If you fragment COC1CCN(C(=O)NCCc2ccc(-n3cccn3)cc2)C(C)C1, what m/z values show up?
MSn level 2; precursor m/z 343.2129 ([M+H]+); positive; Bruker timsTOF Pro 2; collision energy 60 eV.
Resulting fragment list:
{"mass_to_charge": [81.0706,98.0971,117.0703,130.0654,143.0737,144.0813,158.0842,171.0927],
 "I": [0.08,1.00,0.07,0.09,0.07,0.16,0.09,0.15],
 "assignment": ["C6H9+","C6H12N+","","C9H8N+","","","C10H10N2+","C11H11N2+"]}
Collision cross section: 174.1
